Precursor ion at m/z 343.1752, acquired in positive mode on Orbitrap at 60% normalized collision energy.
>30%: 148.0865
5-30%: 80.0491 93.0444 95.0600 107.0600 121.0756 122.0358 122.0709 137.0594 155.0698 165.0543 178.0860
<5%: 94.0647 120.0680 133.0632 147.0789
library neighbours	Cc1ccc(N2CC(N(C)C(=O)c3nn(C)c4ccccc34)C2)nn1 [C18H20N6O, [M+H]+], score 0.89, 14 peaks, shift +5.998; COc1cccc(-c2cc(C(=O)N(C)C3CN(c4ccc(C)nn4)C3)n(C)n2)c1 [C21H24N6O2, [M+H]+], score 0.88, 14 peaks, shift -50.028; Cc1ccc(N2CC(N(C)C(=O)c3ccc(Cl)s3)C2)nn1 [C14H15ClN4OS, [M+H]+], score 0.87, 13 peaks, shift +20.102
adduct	[M+H]+
formula	C18H22N4O3
groups	amide; methoxy; benzene ring
smiles	COc1cc(OC)cc(C(=O)N(C)C2CN(c3ccc(C)nn3)C2)c1
